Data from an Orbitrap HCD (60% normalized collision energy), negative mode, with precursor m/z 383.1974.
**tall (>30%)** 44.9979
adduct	[M+HCOO]-
candidate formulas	C11H24F2N8O2 (+0.5 ppm), C21H26N2O2 (-0.7 ppm), C18H30ClF3 (+1.1 ppm), C14H26N8S (-2.7 ppm), C16H26F4N2O (+3.2 ppm); 13 CHNOPSFCl formulas within 5 ppm
formula	C21H26N2O2
smiles	Cc1ccccc1CCC(=O)NC(c1cccnc1)C1CCOCC1
